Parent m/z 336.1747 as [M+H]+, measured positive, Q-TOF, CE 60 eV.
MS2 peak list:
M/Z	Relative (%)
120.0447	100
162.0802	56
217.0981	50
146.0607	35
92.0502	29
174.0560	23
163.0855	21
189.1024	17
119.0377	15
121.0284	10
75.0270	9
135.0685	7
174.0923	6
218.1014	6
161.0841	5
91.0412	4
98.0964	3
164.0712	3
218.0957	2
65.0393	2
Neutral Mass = 335.1667
Precursor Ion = C17H26N3O2S+
Formula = C17H25N3O2S
Groups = amide; tertiary amine; thioether; benzene ring; pyrrolidine
Smiles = C1CCCN1CCNC(=O)c1ccc(NC(=O)C(C)SC)cc1
